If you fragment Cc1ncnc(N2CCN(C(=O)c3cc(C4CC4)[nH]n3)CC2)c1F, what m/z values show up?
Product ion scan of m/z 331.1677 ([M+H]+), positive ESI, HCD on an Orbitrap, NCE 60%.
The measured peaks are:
95.0488 21
105.0444 10 C6H5N2+
135.0550 18 C7H7N2O+
153.0657 100
154.0773 25 C7H9FN3+
197.1198 24 C9H14FN4+
204.1132 17 C11H14N3O+
